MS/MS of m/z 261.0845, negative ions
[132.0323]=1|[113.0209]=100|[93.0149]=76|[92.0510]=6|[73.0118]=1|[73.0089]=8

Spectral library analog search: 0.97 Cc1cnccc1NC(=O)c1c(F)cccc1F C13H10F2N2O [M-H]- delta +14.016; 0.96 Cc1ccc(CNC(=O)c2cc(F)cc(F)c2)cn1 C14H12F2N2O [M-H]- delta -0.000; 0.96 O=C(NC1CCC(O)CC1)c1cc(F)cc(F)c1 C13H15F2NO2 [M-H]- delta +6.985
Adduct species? [M-H]-
Which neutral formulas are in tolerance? C14H12F2N2O (0.0 ppm), C9H18N4OS2 (-1.6 ppm), C16H16ClF (-2.6 ppm), C9H10N8O2 (-3.4 ppm), C7H15N6O3P (-9.7 ppm); 21 CHNOPSFCl formulas within 10 ppm
Which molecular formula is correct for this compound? C14H12F2N2O
Assign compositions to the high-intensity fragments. 113.0209 C6H3F2-; 93.0149 C6H2F-; 92.0510 C6H6N-; 73.0089 C6H-
What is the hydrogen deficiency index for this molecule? 9
Enter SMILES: Cc1ccc(CNC(=O)c2ccc(F)c(F)c2)cn1
Which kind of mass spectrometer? Bruker timsTOF Pro 2
Energy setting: 40 eV
Collision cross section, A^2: 159.7
